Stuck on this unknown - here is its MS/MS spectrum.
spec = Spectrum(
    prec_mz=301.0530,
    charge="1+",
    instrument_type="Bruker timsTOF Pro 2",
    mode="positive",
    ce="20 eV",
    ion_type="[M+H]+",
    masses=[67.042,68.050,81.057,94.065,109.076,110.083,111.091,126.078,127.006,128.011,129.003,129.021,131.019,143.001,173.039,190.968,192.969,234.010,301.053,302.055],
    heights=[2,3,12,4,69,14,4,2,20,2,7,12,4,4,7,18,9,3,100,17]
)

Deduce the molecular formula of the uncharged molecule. C11H13ClN4O2S
Assigned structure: Nc1ncc(Cl)cc1S(=O)(=O)NCCn1cccc1
